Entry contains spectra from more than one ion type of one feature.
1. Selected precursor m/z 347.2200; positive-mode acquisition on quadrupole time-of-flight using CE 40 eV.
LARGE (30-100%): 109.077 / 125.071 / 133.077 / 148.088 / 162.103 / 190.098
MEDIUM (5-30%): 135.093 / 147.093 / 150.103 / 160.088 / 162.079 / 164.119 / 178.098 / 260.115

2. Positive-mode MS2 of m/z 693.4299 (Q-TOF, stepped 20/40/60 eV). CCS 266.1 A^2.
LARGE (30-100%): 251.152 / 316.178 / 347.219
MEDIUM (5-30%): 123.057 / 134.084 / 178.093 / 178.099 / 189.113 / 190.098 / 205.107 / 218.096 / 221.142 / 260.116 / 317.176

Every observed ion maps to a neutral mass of 346.2127 from 347.2200 as [M+H]+; 346.2113 from 693.4299 as [2M+H]+.
formula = C17H26N6O2
fragments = from the [2M+H]+ precursor, 347.219 C17H27N6O2+, 316.178 C16H22N5O2+, 260.116 C12H14N5O2+, 251.152 C12H19N4O2+, 190.098 C10H12N3O+
smiles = CCCCc1noc(CNC2CC(=O)N(C)C2c2cnn(C)c2C)n1
